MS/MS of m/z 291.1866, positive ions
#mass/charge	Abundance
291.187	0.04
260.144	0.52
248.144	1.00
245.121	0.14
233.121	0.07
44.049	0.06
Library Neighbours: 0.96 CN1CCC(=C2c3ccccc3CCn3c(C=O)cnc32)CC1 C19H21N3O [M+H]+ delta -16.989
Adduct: [M+H]+
Neutral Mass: 290.1783
Candidate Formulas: C7H21F3N8O (+1.0 ppm), C20H22N2 (+3.5 ppm), C12H23F5N2 (+4.1 ppm), C14H24F2N2O2 (-4.3 ppm); 7 CHNOPSFCl formulas within 5 ppm
Formula: C20H22N2
Neutral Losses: CH5N (methylamine) to 260.144
Rdbe: 11
Smiles: CN1CCC(=C2c3ccccc3CCc3cccnc32)CC1
Name: Azatadine
Instrument: Orbitrap ID-X
Collision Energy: NCE 30%
